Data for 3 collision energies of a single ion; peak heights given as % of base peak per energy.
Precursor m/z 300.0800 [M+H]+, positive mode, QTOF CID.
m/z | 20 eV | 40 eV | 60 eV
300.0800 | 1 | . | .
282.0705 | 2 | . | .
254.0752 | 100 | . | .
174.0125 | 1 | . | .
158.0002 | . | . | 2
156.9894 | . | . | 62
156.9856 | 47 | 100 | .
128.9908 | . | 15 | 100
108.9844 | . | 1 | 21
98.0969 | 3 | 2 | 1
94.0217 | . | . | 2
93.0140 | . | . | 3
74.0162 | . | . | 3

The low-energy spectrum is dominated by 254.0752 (C13H14ClFNO+), the high-energy spectrum by 128.9908 (C6H3ClF+).
FRAGMENTS: 254.0752 C13H14ClFNO+, 156.9856 C7H3ClFO+, 128.9908 C6H3ClF+, 108.9844 C6H2Cl+
FORMULA: C14H15ClFNO3
SMILES: O=C(NC1(C(=O)O)CCCCC1)c1cccc(F)c1Cl
